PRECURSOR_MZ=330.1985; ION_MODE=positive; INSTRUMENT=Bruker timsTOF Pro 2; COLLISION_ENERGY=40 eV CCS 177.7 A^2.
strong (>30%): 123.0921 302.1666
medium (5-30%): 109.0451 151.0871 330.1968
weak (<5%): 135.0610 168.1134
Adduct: [M+H]+
Neutral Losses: C2H4 (ethylene) to 302.1666
Formula: C19H24FN3O
Smiles: n1(C)nc(C)c(CC(=O)NCC2(c3ccc(F)cc3)CCC2)c1C
